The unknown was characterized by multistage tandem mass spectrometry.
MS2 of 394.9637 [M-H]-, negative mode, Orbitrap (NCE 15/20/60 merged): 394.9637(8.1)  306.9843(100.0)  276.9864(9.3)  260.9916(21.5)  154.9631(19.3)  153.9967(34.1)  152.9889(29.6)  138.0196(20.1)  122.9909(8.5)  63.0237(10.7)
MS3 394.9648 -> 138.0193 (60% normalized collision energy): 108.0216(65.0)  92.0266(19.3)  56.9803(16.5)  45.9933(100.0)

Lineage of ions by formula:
C14H7N2O8S2- -(C8H3NO5S2)-> C6H4NO3-
FORMULA	C14H8N2O8S2
SMILES	O=C(O)c1cc(SSc2ccc([N+](=O)[O-])c(C(=O)O)c2)ccc1[N+](=O)[O-]
